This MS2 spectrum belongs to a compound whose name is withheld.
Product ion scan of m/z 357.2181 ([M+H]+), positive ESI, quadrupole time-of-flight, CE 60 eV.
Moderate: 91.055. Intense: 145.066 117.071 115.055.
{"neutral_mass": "356.2100", "precursor_ion": "C21H29N2O3+", "fragments": "145.066 C10H9O+, 117.071 C9H9+, 115.055 C9H7+", "diagnostic_ions": "91.055 = benzyl/tropylium", "formula": "C21H28N2O3", "rdbe": "9", "groups": "amide, benzene ring, piperidine", "smiles": "NC(=O)C1CCOC1CC1CCN(C(=O)c2cccc3c2CCC3)CC1"}
